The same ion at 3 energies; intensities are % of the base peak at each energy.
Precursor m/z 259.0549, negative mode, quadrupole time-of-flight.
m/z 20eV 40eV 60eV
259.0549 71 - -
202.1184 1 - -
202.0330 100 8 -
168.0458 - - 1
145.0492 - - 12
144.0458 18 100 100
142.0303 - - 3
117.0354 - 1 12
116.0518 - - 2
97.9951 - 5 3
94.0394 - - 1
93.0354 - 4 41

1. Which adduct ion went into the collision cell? [M-H]-
2. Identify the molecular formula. C13H12N2O2S
3. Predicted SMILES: CNC(=O)c1cnc(C=Cc2ccc(O)cc2)s1
